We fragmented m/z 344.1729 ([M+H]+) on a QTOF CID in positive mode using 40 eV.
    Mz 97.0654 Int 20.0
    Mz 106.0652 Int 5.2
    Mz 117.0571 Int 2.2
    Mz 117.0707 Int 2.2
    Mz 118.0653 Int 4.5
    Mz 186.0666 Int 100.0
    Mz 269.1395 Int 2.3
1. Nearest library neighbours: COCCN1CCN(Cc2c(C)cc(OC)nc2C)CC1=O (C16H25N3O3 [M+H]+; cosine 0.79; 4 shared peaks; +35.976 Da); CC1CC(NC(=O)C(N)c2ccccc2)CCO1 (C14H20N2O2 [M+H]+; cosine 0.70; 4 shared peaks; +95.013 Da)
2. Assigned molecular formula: C17H21N5O3
3. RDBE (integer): 10
4. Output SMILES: n1(-c2ccccc2)nc(C)c(C(=O)NCC2(C(N)=O)CCOCC2)n1
